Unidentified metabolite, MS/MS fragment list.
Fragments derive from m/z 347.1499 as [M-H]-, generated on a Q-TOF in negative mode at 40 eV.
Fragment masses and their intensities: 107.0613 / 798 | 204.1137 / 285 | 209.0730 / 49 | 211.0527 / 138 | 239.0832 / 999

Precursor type [M-H]-; M(neutral) = 347.1499 + 1.0073 = 348.1572 Da.
Taking C20H20N4O2 from the 62 candidates at 10 ppm (-4.2 ppm error, RDBE 13).
Sub-formulas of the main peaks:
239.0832 C14H11N2O2-, loss of C6H8N2
211.0527 C12H7N2O2-, loss of C8H12N2
209.0730 C13H9N2O-, loss of C7H10N2O
204.1137 C11H14N3O-, loss of C9H5NO
107.0613 C6H7N2-, loss of C14H12N2O2
All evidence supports C20H20N4O2 with the connectivity Cc1cccc(NC(=O)C2CCCN2C(=O)c2cccc3[nH]ccc23)n1.
